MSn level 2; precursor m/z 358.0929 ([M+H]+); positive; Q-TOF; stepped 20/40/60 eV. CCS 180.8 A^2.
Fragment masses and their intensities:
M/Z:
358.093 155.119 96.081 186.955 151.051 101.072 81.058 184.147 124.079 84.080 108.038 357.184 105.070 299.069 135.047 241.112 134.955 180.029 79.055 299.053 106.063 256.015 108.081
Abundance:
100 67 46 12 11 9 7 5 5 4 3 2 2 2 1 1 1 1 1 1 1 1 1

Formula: C15H21BrFN3O
Candidate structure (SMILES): CNC(=O)CN1CCC(NCc2ccc(Br)cc2F)CC1
Identify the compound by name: 2-(4-{[(4-bromo-2-fluorophenyl)methyl]amino}piperidin-1-yl)-N-methylacetamide
